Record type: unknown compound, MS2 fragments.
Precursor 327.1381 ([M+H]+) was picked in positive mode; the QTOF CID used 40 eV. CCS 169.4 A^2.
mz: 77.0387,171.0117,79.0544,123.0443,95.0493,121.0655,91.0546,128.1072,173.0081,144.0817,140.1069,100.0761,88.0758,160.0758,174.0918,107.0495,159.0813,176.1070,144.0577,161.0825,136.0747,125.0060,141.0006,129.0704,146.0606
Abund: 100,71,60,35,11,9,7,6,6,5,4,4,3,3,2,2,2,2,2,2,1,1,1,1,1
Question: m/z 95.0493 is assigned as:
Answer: C6H7O+
Question: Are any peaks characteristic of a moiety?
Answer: 100.0761 = methylene-morpholinium, 77.0387 = phenyl
Question: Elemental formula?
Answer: C15H22N2O4S
Question: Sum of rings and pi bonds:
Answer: 6
Question: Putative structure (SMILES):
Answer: N1(S(=O)(=O)c2ccccc2OC)CC(C)(N2CCOCC2)C1
